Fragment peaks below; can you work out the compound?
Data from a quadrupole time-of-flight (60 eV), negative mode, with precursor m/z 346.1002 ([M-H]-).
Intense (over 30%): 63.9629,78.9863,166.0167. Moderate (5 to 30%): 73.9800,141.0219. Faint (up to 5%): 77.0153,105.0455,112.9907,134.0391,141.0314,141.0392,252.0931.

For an [M-H]- ion, the uncharged species has mass 346.1002 + 1.0073 = 347.1075 Da.
83 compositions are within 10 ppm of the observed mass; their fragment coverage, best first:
C14H22ClN3O3S +1.3 ppm, 100%
C13H22N3O4PS +1.8 ppm, 100%
C12H18FN5O4S +3.2 ppm, 100%
Fragment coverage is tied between C14H22ClN3O3S and C13H22N3O4PS; the assignment is C14H22ClN3O3S (+1.3 ppm, RDBE 5).
Main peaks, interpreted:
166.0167 C7H5ClN3-, loss of C7H16O3S
141.0219 C6H6ClN2-, loss of C8H15NO3S
112.9907 C4H2ClN2-, loss of C10H19NO3S
78.9863 CH3O2S-, loss of C13H18ClN3O
63.9629 O2S-, loss of C14H21ClN3O
Annotated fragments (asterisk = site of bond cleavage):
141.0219 *c1[nH]nc(C2CC2)c1Cl
78.9863 *S(C)(=O)=O
This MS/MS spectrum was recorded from CCC(CC)(CNC(=O)c1[nH]nc(C2CC2)c1Cl)S(C)(=O)=O, which has the formula C14H22ClN3O3S.
